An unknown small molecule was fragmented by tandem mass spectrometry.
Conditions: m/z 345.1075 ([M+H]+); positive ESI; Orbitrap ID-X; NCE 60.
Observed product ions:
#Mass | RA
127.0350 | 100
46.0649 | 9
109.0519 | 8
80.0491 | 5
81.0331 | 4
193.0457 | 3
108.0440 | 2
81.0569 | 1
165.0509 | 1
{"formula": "C15H18F2N2O3S", "smiles": "c1coc(C(CNS(=O)(=O)Cc2cc(F)ccc2F)N(C)C)c1"}
